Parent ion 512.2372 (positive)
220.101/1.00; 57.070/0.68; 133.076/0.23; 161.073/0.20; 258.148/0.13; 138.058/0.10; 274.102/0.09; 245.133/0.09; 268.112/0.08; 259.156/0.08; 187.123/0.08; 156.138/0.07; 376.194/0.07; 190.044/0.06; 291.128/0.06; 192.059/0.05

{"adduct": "[M+H]+", "neutral_mass": "511.2287", "formula": "C23H37N5O4S2", "precursor_ion": "C23H38N5O4S2+", "fragments": "274.102 C14H16N3OS+; 138.058 C4H12NO2S+; 57.070 C4H9+", "rdbe": "8", "class": "Benzene and substituted derivatives", "smiles": "CCNCCS(=O)(=O)NCC1(c2ccccc2)SC(NC(=O)C(C)(C)C)=NN1C(=O)C(C)(C)C", "name": "Litronesib", "instrument": "Orbitrap ID-X", "collision_energy": "NCE 30"}
